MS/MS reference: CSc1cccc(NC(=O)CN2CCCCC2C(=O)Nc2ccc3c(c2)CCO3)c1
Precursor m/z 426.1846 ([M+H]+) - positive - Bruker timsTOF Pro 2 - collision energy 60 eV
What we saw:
263.1210 (2), 152.0527 (2), 148.0761 (11), 133.0523 (2), 96.0809 (100), 94.0656 (2), 84.0809 (18), 81.0574 (3), 80.0496 (2), 68.0497 (3)
Collision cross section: 207.0
